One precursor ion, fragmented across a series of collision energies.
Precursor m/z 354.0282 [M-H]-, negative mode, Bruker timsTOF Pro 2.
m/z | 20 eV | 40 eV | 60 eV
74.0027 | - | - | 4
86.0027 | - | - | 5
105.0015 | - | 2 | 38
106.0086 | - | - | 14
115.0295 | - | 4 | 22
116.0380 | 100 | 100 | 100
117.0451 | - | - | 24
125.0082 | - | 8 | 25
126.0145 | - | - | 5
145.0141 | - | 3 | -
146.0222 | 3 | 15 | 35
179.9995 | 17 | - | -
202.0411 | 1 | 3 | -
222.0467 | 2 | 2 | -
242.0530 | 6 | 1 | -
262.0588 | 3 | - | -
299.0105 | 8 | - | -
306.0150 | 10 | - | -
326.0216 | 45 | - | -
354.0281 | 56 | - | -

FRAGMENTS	146.0222 C6H3F3N-
FORMULA	C13H8F3N5O2S
SMILES	O=S(=O)(Nc1ccc(F)c(F)c1F)c1cccc(-n2cnnn2)c1
